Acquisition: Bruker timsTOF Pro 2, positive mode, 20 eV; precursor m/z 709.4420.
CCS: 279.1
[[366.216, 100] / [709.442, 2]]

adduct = [2M+Na]+
formula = C20H29N3O2
fragments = 366.216 C20H29N3NaO2+
